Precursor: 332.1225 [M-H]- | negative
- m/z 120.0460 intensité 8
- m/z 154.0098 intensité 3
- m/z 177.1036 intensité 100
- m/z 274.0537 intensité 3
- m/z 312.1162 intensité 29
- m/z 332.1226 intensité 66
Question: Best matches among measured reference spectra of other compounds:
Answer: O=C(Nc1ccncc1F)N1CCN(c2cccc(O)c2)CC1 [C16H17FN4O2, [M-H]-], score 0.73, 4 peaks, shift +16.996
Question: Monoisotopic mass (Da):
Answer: 333.1289
Question: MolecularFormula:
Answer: C17H17F2N3O2
Question: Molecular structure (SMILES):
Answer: O=C(Nc1ccc(F)cc1F)N1CCN(c2cccc(O)c2)CC1
Question: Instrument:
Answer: Bruker timsTOF Pro 2
Question: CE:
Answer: 20 eV
Question: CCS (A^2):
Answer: 181.9
